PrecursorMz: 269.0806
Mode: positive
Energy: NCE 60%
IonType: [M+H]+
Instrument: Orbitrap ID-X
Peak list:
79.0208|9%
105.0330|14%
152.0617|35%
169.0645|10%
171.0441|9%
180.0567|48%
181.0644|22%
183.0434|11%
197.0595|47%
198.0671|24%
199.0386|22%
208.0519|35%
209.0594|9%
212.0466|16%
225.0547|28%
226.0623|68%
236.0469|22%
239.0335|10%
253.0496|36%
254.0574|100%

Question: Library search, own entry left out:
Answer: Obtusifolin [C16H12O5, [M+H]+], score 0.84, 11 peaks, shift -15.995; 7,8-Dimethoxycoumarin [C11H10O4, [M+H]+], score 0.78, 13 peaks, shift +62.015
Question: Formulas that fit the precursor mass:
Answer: C16H12O4 (-0.9 ppm), C9H12N6O2S (-3.4 ppm), C11H21ClOS2 (+4.1 ppm); 19 CHNOPSFCl formulas within 5 ppm
Question: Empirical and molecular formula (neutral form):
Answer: C16H12O4
Question: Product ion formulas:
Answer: 254.0574 C15H10O4+, 253.0496 C15H9O4+, 226.0623 C14H10O3+, 225.0547 C14H9O3+, 208.0519 C14H8O2+, 198.0671 C13H10O2+, 197.0595 C13H9O2+, 180.0567 C13H8O+
Question: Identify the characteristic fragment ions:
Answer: 105.0330 = benzoyl
Question: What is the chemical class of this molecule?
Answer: Anthracenes
Question: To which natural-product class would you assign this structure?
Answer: Polyketides > Polycyclic aromatic polyketides
Question: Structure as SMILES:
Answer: COc1c(C)c(O)cc2c1C(=O)c1ccccc1C2=O
Question: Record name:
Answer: Rubiadin 1-methyl ether
Question: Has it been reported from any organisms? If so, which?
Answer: Morinda lucida, Morinda citrifolia and 9 more
